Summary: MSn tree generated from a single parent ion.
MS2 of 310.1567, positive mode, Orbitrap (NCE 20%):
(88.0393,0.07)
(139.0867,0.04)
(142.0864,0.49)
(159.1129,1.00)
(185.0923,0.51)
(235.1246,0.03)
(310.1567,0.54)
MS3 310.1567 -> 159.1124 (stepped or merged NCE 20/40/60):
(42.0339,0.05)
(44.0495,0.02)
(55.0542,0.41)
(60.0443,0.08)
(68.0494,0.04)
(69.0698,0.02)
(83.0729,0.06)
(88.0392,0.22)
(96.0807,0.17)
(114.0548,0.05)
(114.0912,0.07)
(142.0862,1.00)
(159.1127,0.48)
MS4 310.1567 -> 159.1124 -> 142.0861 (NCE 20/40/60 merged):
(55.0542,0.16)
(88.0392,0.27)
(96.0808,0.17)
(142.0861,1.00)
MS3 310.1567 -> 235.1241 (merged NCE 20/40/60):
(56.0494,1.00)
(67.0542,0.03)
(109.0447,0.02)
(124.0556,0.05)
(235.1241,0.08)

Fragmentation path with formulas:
C15H21FN3O3+ -(C8H6FNO)-> C7H15N2O2+ -(H3N)-> C7H12NO2+
C15H21FN3O3+ -(C2H5NO2)-> C13H16FN2O+
Adduct	[M+H]+
Formula	C15H20FN3O3
Smiles	c1c(F)cc(C)cc1NC(=O)NC1CCN(CC(=O)O)CC1
